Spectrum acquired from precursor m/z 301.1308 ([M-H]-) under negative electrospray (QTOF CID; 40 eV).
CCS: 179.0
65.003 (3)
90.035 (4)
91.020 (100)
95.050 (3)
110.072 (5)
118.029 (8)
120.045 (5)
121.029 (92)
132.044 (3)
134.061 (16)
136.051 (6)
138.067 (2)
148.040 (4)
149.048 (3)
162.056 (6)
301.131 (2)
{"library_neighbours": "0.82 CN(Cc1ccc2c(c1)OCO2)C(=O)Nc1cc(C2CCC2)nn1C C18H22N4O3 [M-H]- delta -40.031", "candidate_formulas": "C14H26Cl2F2 (+0.4 ppm), C15H18N4O3 (+0.6 ppm), C11H23FO8 (+1.3 ppm), C9H20F2N4O5 (-6.9 ppm), C13H15FN8 (-7.6 ppm); 34 CHNOPSFCl formulas within 10 ppm", "formula": "C15H18N4O3", "fragments": "162.056 C9H8NO2-, 136.051 C6H6N3O-, 134.061 C8H8NO-, 121.029 C7H5O2-, 120.045 C7H6NO-, 118.029 C7H4NO-, 110.072 C5H8N3-, 91.020 C6H3O-", "smiles": "Cc1cc(NC(=O)N(C)Cc2ccc3c(c2)OCO3)n(C)n1"}
